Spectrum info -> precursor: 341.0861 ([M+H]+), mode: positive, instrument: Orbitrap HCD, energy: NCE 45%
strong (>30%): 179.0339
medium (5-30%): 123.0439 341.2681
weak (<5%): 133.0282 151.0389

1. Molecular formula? C15H16O9
2. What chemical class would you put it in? Phenylpropanoids and polyketides / Coumarins and derivatives
3. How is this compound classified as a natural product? Shikimates and Phenylpropanoids / Coumarins / Simple coumarins
4. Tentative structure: c12ccc(=O)oc1cc(OC1OC(CO)C(O)C(O)C1O)c(O)c2
5. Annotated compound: Cichoriin
6. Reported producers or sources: Taraxacum officinale, Cichorium intybus and 3 more
